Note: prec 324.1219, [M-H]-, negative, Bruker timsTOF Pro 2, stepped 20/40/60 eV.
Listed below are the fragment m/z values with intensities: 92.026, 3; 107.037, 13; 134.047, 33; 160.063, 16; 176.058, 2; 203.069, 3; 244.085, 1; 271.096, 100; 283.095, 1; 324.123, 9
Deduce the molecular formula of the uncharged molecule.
C15H15N7O2
Write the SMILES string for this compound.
N#CCCn1ncc2c(NCCNC(=O)c3ccco3)ncnc21
